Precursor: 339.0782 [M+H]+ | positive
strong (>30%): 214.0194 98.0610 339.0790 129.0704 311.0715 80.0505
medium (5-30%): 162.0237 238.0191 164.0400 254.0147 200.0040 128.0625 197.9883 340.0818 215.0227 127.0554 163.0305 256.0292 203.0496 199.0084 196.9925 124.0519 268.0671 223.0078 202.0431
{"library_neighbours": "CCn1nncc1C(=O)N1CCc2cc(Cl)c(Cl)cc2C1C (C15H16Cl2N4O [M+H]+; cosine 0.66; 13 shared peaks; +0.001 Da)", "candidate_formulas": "C12H15N6O2PS (-1.7 ppm), C15H16Cl2N4O (+2.4 ppm), C11H19F4O3PS (-5.7 ppm), C9H19FO10S (+7.8 ppm), C9H14F4N2O7 (-8.3 ppm); 111 CHNOPSFCl formulas within 10 ppm", "formula": "C15H16Cl2N4O", "smiles": "CCn1cc(C(=O)N2CCc3cc(Cl)cc(Cl)c3C2C)nn1", "instrument": "Bruker timsTOF Pro 2", "collision_energy": "20/40/60 eV combined", "ccs": "175.2"}
